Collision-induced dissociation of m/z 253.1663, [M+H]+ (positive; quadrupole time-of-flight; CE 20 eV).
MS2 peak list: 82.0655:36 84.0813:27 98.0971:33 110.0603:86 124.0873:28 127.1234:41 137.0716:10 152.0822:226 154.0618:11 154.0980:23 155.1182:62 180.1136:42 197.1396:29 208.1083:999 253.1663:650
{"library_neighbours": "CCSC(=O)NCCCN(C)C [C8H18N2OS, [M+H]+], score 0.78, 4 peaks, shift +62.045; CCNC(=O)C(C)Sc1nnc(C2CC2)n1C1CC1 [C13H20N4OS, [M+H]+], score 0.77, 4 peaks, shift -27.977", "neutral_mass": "252.1586", "formula": "C12H20N4O2", "neutral_losses": "C2H7N (dimethylamine or ethylamine) to 208.1083", "smiles": "CCc1nc(C(=O)N2CCCC(N(C)C)C2)no1", "name": "1-(5-ethyl-1,2,4-oxadiazole-3-carbonyl)-N,N-dimethylpiperidin-3-amine"}
